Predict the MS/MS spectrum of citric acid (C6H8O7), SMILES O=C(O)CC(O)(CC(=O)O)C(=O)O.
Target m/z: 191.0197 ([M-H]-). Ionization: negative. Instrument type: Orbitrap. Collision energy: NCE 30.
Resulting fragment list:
57.034, 114 C3H5O-
67.019, 26 C4H3O-
85.029, 442 C4H5O2-
87.009, 725 C3H3O3-
111.009, 999 C5H3O3-
129.020, 42 C5H5O4-
